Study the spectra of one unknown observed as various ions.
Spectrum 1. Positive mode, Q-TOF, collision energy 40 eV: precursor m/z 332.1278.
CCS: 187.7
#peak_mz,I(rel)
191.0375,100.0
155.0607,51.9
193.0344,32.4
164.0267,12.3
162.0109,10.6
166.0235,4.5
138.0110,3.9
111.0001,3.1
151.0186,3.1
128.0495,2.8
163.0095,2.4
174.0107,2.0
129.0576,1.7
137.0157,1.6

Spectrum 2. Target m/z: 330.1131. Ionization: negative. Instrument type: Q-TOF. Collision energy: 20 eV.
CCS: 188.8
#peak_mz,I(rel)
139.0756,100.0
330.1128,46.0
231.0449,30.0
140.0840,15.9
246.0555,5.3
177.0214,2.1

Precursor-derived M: 331.1205 from 332.1278 as [M+H]+; 331.1204 from 330.1131 as [M-H]-.
- Which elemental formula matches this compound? C16H18ClN5O
- Exercise: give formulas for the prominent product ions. from the [M-H]- precursor, 246.0555 C11H9ClN5-; 140.0840 C6H10N3O-
- Output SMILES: CCCCc1nnc(NCc2cnn(-c3ccc(Cl)cc3)c2)o1
